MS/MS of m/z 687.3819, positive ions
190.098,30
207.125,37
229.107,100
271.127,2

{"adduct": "[2M+Na]+", "formula": "C16H24N6O2", "fragments": "229.107 C10H14N4NaO+; 207.125 C10H15N4O+; 190.098 C10H12N3O+", "groups": "amide, tertiary amine, piperidine, pyrazole", "smiles": "CCCCc1nc(CN2CCCC(c3cc(C(N)=O)[nH]n3)C2)no1", "name": "3-{1-[(5-butyl-1,2,4-oxadiazol-3-yl)methyl]piperidin-3-yl}-1H-pyrazole-5-carboxamide", "instrument": "Bruker timsTOF Pro 2", "collision_energy": "60 eV", "ccs": "253.2"}
